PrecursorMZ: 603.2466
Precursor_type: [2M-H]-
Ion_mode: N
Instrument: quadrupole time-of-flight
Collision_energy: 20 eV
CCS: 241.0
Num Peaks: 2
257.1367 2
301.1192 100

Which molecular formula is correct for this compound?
C16H18N2O4
Ion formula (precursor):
C32H35N4O8-
